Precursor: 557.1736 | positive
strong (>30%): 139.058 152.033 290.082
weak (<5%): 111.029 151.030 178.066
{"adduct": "[2M+Na]+", "formula": "C13H17NO3S", "smiles": "Cc1cc(C(C)NC(=O)C2(C(=O)O)CC2)c(C)s1", "instrument": "Bruker timsTOF Pro 2", "collision_energy": "40 eV", "ccs": "226.2"}
